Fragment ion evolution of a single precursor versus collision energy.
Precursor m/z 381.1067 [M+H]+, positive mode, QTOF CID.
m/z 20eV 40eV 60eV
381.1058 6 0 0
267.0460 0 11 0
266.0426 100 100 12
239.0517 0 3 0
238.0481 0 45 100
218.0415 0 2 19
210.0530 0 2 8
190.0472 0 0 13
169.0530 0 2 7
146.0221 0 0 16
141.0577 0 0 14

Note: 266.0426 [C13H7F3NO2+] is the top peak at low CE, replaced by 238.0481 [C12H7F3NO+] once the energy is high.
Question: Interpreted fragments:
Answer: 266.0426 C13H7F3NO2+; 238.0481 C12H7F3NO+; 218.0415 C12H6F2NO+; 146.0221 C6H3F3N+
Question: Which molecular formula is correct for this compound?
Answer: C18H15F3N2O4
Question: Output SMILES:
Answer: n1cc(C(F)(F)F)ccc1Oc1ccc(C(=O)N2CCCC2C(=O)O)cc1
